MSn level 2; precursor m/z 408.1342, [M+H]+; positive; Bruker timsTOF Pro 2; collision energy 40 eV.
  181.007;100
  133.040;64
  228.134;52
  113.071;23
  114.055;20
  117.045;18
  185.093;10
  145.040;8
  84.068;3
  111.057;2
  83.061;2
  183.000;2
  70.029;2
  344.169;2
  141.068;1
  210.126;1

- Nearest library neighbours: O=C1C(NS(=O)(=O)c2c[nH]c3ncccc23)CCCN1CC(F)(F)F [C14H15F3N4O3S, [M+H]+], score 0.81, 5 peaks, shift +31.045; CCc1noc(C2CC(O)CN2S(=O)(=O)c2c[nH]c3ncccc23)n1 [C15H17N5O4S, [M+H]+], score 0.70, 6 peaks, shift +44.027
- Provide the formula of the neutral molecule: C17H21N5O5S
- Hydrogen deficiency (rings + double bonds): 10
- Give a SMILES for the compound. O=C(C(=O)N1CCN(S(=O)(=O)c2c[nH]c3ncccc23)CC1)N1CCOCC1
